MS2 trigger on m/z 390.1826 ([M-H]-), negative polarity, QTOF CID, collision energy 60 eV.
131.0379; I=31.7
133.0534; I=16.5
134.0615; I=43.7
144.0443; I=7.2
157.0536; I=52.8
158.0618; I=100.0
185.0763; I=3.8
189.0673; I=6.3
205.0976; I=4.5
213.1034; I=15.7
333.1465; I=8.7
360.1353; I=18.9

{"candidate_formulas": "C16H30F4NO3P (-0.2 ppm), C23H25N3O3 (+0.7 ppm), C12H28ClF2N7O3 (-2.9 ppm), C16H30FN5OS2 (+5.9 ppm); 80 CHNOPSFCl formulas within 10 ppm", "formula": "C23H25N3O3", "groups": "amide, methoxy, benzene ring, indole, piperidine", "smiles": "c1c(OC)ccc2[nH]cc(C3CCN(C(=O)c4ccc(NC(C)=O)cc4)CC3)c12", "name": "N-{4-[4-(5-methoxy-1H-indol-3-yl)piperidine-1-carbonyl]phenyl}acetamide"}
